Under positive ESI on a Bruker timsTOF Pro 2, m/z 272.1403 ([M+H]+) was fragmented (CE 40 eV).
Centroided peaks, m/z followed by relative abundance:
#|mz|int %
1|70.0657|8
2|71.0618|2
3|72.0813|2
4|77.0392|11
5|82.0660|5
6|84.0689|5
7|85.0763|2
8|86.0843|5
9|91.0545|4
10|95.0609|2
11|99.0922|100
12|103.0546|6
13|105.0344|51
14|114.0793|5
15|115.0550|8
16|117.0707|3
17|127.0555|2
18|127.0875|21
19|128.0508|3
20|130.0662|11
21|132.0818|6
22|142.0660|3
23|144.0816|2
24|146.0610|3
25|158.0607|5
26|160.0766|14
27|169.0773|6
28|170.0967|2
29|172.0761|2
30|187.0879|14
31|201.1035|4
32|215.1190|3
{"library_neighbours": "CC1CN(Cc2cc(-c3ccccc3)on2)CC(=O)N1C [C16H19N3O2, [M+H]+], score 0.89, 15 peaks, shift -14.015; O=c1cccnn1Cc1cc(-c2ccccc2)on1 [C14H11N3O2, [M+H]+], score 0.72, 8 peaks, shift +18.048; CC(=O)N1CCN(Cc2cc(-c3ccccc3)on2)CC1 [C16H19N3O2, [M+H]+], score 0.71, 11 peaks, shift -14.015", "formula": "C15H17N3O2", "smiles": "CC1CN(Cc2cc(-c3ccccc3)on2)CC(=O)N1"}
